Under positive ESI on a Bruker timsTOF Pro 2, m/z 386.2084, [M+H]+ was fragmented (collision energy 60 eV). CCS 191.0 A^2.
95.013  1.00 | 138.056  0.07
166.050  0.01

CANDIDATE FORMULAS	C17H34F2NO2PS (-1.2 ppm), C24H26F3N (-1.6 ppm), C21H27N3O4 (+2.5 ppm), C17H33ClFNO5 (-5.2 ppm), C18H29ClFN5O (-8.7 ppm); 62 CHNOPSFCl formulas within 10 ppm
FORMULA	C21H27N3O4
SMILES	CC1CCC(Oc2cc(CNC(=O)CN(C)C(=O)c3ccco3)ccn2)CC1
NAME	2-[1-(furan-2-yl)-N-methylformamido]-N-({2-[(4-methylcyclohexyl)oxy]pyridin-4-yl}methyl)acetamide
